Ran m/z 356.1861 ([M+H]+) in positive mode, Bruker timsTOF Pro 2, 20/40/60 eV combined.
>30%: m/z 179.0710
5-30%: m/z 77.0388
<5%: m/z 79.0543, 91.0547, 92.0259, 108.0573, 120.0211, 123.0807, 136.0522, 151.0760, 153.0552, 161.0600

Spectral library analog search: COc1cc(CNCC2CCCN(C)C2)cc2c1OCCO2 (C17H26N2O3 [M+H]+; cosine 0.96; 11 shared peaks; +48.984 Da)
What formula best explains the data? C21H25NO4
Best-matching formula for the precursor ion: C21H26NO4+
Fragment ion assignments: 179.0710 C10H11O3+, 153.0552 C8H9O3+, 120.0211 C7H4O2+, 77.0388 C6H5+
Structure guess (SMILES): c1ccccc1C1OCCC1CNCc1cc(OC)c2c(c1)OCCO2
